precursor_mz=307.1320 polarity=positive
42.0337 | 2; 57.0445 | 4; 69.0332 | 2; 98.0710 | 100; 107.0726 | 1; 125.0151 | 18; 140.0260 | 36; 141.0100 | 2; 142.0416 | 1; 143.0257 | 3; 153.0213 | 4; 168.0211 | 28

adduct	[M+H]+
formula	C15H19ClN4O
precursor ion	C15H20ClN4O+
smiles	Cc1nc(C)n(C(C)CC(=O)Nc2cc(Cl)ccc2C)n1
instrument	Orbitrap ID-X
collision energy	NCE 60%
